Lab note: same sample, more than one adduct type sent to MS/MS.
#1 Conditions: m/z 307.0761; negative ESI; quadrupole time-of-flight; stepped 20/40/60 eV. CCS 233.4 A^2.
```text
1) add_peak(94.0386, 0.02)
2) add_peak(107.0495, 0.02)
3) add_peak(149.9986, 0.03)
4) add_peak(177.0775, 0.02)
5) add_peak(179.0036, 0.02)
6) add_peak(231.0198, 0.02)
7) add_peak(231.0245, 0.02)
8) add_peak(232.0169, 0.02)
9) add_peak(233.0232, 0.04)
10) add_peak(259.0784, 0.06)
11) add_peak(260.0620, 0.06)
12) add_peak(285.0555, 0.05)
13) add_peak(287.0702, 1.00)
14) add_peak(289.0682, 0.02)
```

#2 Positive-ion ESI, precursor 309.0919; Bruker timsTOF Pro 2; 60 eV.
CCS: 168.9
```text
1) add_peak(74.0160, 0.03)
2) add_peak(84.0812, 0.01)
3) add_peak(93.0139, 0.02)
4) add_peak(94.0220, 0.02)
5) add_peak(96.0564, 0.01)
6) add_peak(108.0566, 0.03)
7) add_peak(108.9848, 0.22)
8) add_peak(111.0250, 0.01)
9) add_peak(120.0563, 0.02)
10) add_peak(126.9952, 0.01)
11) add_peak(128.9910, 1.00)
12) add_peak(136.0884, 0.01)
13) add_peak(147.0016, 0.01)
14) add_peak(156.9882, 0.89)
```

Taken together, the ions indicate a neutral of 308.0834 from 307.0761 as [M-H]-, 308.0846 from 309.0919 as [M+H]+.
So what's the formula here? C14H14ClFN4O
Which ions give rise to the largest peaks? from the [M+H]+ precursor, 128.9910 C6H3ClF+
Structure, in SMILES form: C1CCCN(C(=O)c2cc(Cl)ccc2F)C1c1nc[nH]n1
